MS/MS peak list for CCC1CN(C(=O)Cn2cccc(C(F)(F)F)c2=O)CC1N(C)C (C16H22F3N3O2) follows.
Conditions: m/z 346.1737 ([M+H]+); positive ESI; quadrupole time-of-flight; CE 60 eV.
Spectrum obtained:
148.0377; 1000 "C6H5F3N+"
146.0221; 400 "C6H3F3N+"
176.0331; 198 "C7H5F3NO+"
128.0314; 65
98.0971; 34 "C6H12N+"
87.0924; 25 "C4H11N2+"
101.0205; 21
Collision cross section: 167.1
